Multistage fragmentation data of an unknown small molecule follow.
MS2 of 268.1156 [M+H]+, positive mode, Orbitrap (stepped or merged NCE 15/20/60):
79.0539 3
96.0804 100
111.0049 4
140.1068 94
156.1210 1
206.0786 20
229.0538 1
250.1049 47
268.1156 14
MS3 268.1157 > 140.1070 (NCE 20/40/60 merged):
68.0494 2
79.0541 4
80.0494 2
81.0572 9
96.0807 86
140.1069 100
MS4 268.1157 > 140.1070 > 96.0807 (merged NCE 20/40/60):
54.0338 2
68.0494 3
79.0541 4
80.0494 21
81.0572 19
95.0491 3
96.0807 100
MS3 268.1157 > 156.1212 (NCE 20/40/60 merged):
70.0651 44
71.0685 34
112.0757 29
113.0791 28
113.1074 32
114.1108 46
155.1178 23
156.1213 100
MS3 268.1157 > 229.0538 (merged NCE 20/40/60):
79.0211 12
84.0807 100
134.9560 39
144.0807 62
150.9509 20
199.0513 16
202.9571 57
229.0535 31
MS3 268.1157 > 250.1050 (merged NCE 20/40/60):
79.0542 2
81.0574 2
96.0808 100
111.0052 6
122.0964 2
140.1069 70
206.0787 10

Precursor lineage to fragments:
C11H17F3NO3+ -(C3H3F3O2)-> C8H14NO+ -(C2H4O)-> C6H10N+
C11H17F3NO3+ -(CH8F)-> C10H9F2NO3+
C11H17F3NO3+ -(H2O)-> C11H15F3NO2+
Formula: C11H16F3NO3
Smiles: O=C(O)CCC1CCCN(C(=O)CC(F)(F)F)C1
